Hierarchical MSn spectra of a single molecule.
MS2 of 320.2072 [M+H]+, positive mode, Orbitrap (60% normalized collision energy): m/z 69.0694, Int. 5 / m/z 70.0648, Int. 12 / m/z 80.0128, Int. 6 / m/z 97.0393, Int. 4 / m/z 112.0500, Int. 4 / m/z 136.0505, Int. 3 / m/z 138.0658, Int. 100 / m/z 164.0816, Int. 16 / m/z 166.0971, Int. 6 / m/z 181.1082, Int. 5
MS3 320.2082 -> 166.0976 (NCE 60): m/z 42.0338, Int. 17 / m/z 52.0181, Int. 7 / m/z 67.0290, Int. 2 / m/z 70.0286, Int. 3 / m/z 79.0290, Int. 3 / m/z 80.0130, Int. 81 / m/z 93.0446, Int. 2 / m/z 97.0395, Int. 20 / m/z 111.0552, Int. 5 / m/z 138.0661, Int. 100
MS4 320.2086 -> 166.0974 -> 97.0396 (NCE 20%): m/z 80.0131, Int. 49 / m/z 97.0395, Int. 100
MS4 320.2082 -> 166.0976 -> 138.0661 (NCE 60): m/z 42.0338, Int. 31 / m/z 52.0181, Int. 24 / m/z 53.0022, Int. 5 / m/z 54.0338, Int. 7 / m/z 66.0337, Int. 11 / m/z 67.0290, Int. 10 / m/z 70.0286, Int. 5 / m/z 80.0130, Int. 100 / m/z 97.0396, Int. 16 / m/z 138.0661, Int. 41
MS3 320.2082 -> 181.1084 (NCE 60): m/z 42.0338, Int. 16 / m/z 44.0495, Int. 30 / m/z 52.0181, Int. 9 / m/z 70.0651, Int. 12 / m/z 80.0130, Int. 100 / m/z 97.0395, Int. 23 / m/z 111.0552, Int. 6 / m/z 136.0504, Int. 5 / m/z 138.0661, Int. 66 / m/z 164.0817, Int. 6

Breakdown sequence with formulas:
C16H26N5O2+ -(C8H14N2O)-> C8H12N3O+ -(C4H7N)-> C4H5N2O+
C16H26N5O2+ -(C8H14N2O)-> C8H12N3O+ -(C2H4)-> C6H8N3O+
C16H26N5O2+ -(C8H13NO)-> C8H13N4O+
- Provide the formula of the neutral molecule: C16H25N5O2
- What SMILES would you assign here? CCOc1ccc(N2CCN(C(=O)NC3CCCC3)CC2)nn1
